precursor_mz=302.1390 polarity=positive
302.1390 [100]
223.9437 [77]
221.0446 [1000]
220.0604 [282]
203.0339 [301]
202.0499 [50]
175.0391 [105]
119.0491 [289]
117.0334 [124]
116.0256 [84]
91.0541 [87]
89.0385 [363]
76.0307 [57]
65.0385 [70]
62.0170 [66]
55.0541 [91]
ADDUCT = [M+H]+
FORMULA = C17H19NO4
SMILES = COc1cccc2cc(C(=O)NC3CCCCC3)c(=O)oc12
NAME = N-cyclohexyl-8-methoxy-2-oxo-2H-chromene-3-carboxamide
INSTRUMENT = Orbitrap ID-X, MSn scans merged into one pseudo-MS2
COLLISION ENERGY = stepped or merged NCE 20/30/40/60
